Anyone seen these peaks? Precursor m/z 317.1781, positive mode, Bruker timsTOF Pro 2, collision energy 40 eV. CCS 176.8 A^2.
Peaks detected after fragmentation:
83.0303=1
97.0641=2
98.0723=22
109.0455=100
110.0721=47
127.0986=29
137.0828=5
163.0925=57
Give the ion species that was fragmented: [M+H]+. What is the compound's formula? C17H21FN4O. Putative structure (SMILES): C(CNC(=O)C1(c2ccc(F)cc2)CCCC1)c1nncn1C.
